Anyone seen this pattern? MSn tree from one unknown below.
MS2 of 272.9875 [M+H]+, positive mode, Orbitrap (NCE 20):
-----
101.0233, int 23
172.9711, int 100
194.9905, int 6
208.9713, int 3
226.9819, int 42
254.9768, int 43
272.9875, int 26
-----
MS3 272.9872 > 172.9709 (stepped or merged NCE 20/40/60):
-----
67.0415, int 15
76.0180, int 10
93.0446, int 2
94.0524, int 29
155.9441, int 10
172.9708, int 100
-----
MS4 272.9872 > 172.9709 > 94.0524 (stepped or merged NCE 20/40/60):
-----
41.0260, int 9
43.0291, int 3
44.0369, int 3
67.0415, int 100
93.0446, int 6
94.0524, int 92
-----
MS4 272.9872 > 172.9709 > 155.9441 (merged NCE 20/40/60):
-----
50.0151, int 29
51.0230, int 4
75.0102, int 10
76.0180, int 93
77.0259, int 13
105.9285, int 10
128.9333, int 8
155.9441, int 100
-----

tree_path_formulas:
C9H10BrN2O3+ -(C4H4O3)-> C5H6BrN2+ -(Br)-> C5H6N2+
C9H10BrN2O3+ -(C4H4O3)-> C5H6BrN2+ -(H3N)-> C5H3BrN+
{"formula": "C9H9BrN2O3", "smiles": "O=C(O)CCC(=O)Nc1ccc(Br)cn1", "name": "Bikinin"}
